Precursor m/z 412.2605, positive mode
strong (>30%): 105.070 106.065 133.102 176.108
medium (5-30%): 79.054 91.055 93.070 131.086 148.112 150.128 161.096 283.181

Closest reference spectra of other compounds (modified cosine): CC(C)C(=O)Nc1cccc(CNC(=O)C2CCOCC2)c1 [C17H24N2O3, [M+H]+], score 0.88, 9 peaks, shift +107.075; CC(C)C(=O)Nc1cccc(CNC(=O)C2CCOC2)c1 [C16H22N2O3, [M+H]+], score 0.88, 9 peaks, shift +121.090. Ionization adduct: [M+H]+. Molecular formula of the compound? C24H33N3O3. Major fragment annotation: 176.108 C11H14NO+, 133.102 C10H13+, 106.065 C7H8N+. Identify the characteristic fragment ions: 91.055 = benzyl/tropylium. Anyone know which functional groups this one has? amide; benzene ring. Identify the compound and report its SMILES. CC(=O)NC12CC3CC(C1)CC(C(=O)NCc1cccc(NC(=O)C(C)C)c1)(C3)C2. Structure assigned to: 3-acetamido-N-{[3-(2-methylpropanamido)phenyl]methyl}adamantane-1-carboxamide. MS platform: Bruker timsTOF Pro 2. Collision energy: 60 eV. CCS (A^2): 199.1.
